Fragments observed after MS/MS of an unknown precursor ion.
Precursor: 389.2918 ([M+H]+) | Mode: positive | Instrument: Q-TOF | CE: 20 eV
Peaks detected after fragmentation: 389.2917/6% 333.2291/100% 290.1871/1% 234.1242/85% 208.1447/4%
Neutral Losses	C4H8 (butene) to 333.2291
Formula	C22H36N4O2
Smiles	c1(OC(C)(C)C)cccc(CN2CCC(NC(=O)NC3CCCCC3)CC2)n1
